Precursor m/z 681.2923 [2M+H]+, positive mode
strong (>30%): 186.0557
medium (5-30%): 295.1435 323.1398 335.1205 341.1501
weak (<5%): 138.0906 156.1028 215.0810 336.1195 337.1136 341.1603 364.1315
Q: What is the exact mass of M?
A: 340.1423
Q: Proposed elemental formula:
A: C19H20N2O4
Q: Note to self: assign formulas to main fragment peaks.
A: 341.1501 C19H21N2O4+, 323.1398 C19H19N2O3+, 295.1435 C18H19N2O2+, 186.0557 C11H8NO2+, 138.0906 C8H12NO+
Q: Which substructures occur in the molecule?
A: carboxylic acid, amide, benzene ring, pyridine, pyrrolidine
Q: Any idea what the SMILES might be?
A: Cc1c(C(=O)N2CC3CCCC3(C(=O)O)C2)c(O)nc2ccccc12
Q: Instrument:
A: Bruker timsTOF Pro 2
Q: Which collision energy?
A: 60 eV
Q: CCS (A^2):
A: 256.5
